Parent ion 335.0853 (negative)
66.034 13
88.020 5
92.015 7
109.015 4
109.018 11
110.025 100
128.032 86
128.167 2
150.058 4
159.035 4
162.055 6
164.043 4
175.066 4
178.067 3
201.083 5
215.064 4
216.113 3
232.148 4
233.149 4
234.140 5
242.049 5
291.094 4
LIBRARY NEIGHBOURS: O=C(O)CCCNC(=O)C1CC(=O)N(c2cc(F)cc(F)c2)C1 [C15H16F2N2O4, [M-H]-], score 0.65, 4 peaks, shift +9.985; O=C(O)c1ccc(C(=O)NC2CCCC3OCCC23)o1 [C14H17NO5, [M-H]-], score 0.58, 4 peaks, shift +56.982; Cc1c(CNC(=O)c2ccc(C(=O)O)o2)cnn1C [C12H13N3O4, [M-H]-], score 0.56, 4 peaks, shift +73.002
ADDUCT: [M-H]-
CANDIDATE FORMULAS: C16H14F2N2O4 (+1.2 ppm), C13H22Cl2N4S (-4.9 ppm), C14H22ClO5P (+9.6 ppm); 95 CHNOPSFCl formulas within 10 ppm
FORMULA: C16H14F2N2O4
SMILES: O=C(O)c1ccc(C(=O)NC2CCN(c3c(F)cccc3F)C2)o1
INSTRUMENT: Bruker timsTOF Pro 2
COLLISION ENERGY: 40 eV
CCS: 186.0
